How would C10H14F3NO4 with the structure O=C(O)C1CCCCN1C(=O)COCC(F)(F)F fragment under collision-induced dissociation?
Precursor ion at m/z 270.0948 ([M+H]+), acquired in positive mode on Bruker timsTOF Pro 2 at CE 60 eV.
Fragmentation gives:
82.066 2 C5H8N+
83.011 41 C2H2F3+
84.081 100 C5H10N+
112.077 3 C6H10NO+
113.022 43 C3H4F3O+
114.092 4 C6H12NO+
196.096 3
